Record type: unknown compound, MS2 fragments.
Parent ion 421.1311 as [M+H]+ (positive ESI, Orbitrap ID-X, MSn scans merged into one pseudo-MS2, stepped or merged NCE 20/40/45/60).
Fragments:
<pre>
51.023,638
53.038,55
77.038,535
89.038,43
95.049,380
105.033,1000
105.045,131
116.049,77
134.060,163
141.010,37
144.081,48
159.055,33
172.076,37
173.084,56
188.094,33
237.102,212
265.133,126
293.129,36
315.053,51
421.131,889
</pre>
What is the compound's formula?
C24H21ClN2O3
Best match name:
N-(1-benzoyl-1,2,3,4-tetrahydroquinolin-7-yl)-2-(4-chlorophenoxy)acetamide
Structure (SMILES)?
c12cc(NC(=O)COc3ccc(Cl)cc3)ccc1CCCN2C(=O)c1ccccc1
